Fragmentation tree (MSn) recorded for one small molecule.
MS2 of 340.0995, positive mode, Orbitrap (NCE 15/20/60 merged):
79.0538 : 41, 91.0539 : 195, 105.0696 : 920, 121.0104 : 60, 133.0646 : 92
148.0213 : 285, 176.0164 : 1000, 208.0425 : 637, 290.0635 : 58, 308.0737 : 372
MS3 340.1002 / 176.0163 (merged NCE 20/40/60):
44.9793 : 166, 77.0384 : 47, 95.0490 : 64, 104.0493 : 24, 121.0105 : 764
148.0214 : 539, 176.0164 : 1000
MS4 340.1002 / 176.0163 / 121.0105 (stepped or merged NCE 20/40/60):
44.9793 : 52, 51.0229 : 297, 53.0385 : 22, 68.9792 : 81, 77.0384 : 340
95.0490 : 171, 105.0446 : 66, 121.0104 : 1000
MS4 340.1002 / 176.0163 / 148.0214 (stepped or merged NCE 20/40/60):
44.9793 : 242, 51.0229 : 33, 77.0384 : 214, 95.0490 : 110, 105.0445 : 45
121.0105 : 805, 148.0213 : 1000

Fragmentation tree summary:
C19H18NO3S+, minus C10H12O2 gives C9H6NOS+, minus C2HNO gives C7H5S+
C19H18NO3S+, minus C10H12O2 gives C9H6NOS+, minus CO gives C8H6NS+
- Precursor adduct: [M+H]+
- State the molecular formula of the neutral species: C19H17NO3S
- Predicted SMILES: COC(=O)c1sc2ccccc2c1NC(=O)CCc1ccccc1
